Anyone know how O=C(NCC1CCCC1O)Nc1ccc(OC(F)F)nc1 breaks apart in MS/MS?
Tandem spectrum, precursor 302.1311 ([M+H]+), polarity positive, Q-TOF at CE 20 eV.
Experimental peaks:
strong (>30%): 98.0972 187.0320 284.1215 302.1316
medium (5-30%): 116.1077 136.0511 161.0527 167.0257 216.1140 234.1246
weak (<5%): 81.0705 119.0249 139.0308 148.0506 216.0582
Ion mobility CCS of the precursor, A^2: 170.2
